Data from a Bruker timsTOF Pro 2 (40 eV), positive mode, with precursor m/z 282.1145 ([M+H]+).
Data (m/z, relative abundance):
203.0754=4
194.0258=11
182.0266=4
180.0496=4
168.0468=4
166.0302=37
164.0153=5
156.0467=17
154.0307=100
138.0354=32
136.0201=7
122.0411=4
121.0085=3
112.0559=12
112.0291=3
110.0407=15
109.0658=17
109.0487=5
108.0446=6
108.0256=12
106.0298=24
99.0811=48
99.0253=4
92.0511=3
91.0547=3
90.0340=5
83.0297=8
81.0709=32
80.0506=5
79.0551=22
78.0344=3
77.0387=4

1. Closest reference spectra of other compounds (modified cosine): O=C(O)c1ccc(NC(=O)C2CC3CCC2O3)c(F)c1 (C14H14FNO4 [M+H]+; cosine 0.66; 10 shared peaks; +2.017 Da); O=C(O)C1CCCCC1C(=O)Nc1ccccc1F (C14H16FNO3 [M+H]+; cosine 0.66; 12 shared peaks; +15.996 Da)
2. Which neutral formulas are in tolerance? C11H17F2NO5 (-0.9 ppm), C9H20ClN5OS (-1.7 ppm), C14H16FNO4 (+3.2 ppm), C11H21Cl2N3O (+3.8 ppm); 25 CHNOPSFCl formulas within 10 ppm
3. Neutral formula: C14H16FNO4
4. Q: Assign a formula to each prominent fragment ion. 166.0302 C8H5FNO2+; 156.0467 C7H7FNO2+; 154.0307 C7H5FNO2+; 138.0354 C7H5FNO+; 112.0559 C6H7FN+; 110.0407 C6H5FN+; 99.0811 C6H11O+; 81.0709 C6H9+
5. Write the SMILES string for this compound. CC1CC(C)C(C(=O)Nc2cc(C(=O)O)ccc2F)O1
